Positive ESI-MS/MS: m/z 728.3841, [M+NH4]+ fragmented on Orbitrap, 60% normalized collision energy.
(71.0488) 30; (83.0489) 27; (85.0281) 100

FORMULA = C36H54O14
FRAGMENTS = 85.0281 C4H5O2+; 83.0489 C5H7O+; 71.0488 C4H7O+
CLASS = Steroid lactones
NP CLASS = Terpenoids / Steroids / Cardenolides
GROUPS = lactone; aldehyde; alcohol; methoxy; glycoside; steroid-type tetracycle
SMILES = COC1C(O)C(OC2CCC3(C=O)C(CCC4C3CCC3(C)C(C5=CC(=O)OC5)CCC43O)C2)OC(C)C1OC1OC(CO)C(O)C(O)C1O
NAME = Boivinide A
MAIN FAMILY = Apocynaceae
